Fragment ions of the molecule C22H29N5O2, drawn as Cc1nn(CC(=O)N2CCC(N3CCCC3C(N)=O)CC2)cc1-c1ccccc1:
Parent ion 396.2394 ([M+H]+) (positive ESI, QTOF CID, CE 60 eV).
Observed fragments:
high (>30%)	171.093 [C11H11N2+]
mid (5-30%)	103.055; 110.097 [C7H12N+]; 128.063; 130.066; 144.081
low (<5%)	117.071; 127.055
